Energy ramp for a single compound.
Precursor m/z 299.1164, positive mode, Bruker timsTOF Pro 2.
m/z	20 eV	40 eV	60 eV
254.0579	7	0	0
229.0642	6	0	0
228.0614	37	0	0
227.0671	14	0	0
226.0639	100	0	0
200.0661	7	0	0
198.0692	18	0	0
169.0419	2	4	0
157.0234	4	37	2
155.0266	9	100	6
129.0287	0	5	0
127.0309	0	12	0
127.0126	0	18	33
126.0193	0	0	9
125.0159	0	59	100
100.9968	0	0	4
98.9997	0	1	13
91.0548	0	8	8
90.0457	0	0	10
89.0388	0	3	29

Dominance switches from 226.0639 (C11H13ClNO2+) to 125.0159 (C7H6Cl+) across the collision energy range.
1. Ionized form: [M+H]+
2. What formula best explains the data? C14H19ClN2O3
3. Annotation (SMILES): CCNC(=O)C(C)NC(=O)COc1ccc(Cl)cc1C
